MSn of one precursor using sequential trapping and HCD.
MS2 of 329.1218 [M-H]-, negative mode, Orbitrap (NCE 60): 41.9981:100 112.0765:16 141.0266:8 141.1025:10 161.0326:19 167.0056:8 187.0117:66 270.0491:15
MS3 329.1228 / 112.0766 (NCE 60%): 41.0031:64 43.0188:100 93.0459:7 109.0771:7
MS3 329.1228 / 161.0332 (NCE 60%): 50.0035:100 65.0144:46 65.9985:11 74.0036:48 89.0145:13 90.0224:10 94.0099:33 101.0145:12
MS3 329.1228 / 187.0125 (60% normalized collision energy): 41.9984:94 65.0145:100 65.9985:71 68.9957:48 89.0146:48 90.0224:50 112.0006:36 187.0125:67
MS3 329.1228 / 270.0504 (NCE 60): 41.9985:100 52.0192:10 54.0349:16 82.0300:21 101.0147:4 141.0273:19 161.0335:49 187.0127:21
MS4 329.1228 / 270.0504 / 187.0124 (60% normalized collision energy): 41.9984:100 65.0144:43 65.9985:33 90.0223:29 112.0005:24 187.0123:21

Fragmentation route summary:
C14H16F3N4O2-, minus C8H6F3N3O gives C6H10NO-
C14H16F3N4O2-, minus C8H12N2O2 gives C6H4F3N2-
C14H16F3N4O2-, minus C7H14N2O gives C7H2F3N2O-
C14H16F3N4O2-, minus C3H9N gives C11H7F3N3O2-, minus C4H5NO gives C7H2F3N2O-
Which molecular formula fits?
C14H17F3N4O2
Suggested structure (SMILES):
CC(C)C1C(=O)NCCN1C(=O)Nc1ccc(C(F)(F)F)nc1
